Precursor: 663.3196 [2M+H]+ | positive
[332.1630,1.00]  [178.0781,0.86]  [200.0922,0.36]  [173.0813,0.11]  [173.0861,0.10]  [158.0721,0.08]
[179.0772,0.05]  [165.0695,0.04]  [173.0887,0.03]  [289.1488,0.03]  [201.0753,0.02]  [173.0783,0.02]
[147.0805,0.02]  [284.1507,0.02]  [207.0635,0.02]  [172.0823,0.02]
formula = C15H18FN7O
fragments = 332.1630 C15H19FN7O+, 173.0813 C9H9N4+
smiles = Cc1nnnn1-c1cc(NCc2noc(C(C)(C)C)n2)ccc1F
instrument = Bruker timsTOF Pro 2
collision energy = 40 eV
ccs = 279.5
